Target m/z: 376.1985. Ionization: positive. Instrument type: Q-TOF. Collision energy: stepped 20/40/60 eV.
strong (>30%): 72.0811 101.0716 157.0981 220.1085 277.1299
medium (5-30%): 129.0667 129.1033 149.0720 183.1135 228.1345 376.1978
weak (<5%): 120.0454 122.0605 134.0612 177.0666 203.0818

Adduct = [M+H]+
Neutral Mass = 375.1907
Candidate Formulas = C18H25N5O4 (+1.5 ppm), C16H33ClF2NO2P (+1.8 ppm), C13H25F4N5O3 (+5.0 ppm); 56 CHNOPSFCl formulas within 10 ppm
Formula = C18H25N5O4
Fragments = 277.1299 C13H17N4O3+; 220.1085 C11H14N3O2+; 157.0981 C7H13N2O2+; 101.0716 C4H9N2O+; 72.0811 C4H10N+
Rdbe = 9
Smiles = COc1ccccc1-c1noc(C(C)NC(=O)CNC(=O)C(N)C(C)C)n1
